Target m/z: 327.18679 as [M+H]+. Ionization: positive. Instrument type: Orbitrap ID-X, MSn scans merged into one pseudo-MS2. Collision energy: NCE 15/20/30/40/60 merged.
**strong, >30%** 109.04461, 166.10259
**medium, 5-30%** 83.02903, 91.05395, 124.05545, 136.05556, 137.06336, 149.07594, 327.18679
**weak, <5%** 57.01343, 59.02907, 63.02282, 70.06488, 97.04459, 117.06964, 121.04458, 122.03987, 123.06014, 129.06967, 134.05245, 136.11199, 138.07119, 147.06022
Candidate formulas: C20H23FN2O (+0.2 ppm), C10H21F3N8O (+1.4 ppm), C12H27FN4O3S (+2.2 ppm), C12H30N4O2S2 (-4.6 ppm); 15 CHNOPSFCl formulas within 5 ppm. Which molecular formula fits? C20H23FN2O. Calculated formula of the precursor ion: C20H24FN2O+. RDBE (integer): 10. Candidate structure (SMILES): O=C(NCCCc1ccccc1)NCC1(c2ccc(F)cc2)CC1.
